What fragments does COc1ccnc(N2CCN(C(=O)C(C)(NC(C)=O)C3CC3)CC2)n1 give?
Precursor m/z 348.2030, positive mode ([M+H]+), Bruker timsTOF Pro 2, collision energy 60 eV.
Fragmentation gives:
s (above 30% of base peak): [152.083 [C7H10N3O+] 84.081 [C5H10N+]]
m (5-30%): [178.098 [C9H12N3O+] 124.088 [C6H10N3+] 109.041 [C5H5N2O+] 95.061 [C5H7N2+] 83.061 [C4H7N2+]]
w (below 5%): [96.046 [C5H6NO+]]
CCS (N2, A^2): 176.1
